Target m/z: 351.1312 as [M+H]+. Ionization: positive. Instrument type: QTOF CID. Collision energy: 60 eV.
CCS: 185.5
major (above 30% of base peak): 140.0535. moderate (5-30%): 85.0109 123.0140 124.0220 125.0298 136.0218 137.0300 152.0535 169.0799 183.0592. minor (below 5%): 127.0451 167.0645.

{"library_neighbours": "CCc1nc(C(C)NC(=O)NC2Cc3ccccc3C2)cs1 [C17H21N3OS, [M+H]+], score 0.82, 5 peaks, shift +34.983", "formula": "C16H22N4OS2", "smiles": "CCc1nc(CCNC(=O)N2CCC(c3nccs3)CC2)cs1"}
